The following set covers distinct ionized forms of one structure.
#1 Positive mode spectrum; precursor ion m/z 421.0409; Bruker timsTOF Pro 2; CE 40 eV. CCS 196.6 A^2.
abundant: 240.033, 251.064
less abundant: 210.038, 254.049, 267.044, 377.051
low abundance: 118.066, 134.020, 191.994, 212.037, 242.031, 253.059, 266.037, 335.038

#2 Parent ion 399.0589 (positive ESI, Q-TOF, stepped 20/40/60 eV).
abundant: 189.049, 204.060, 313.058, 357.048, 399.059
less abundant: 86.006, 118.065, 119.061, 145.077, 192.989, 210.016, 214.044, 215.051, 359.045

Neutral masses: 398.0517 from 421.0409 as [M+Na]+; 398.0516 from 399.0589 as [M+H]+.
{"formula": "C18H14N4O3S2", "fragments": "from the [M+H]+ precursor, 357.048 C16H13N4O2S2+; 313.058 C15H13N4S2+; 189.049 C10H9N2S+; 118.065 C8H8N+; 86.006 C3H4NS+", "smiles": "CC(=O)N(c1ccccc1)c1nc(Cn2nc(-c3cccs3)oc2=O)cs1"}
